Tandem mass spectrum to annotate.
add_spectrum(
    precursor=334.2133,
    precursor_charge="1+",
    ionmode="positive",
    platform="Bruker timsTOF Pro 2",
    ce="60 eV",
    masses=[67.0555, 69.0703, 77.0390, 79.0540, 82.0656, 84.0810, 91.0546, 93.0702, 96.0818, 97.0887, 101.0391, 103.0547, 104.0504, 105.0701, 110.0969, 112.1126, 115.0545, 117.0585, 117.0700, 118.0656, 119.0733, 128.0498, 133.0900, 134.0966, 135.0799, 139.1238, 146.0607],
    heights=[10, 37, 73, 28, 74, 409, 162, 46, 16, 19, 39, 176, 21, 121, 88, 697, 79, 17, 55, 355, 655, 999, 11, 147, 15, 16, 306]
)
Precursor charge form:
[M+H]+
What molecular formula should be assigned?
C18H27N3O3
Identify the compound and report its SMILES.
CCN1CCC(NC(=O)C(Cc2ccccc2)NC(=O)OC)CC1
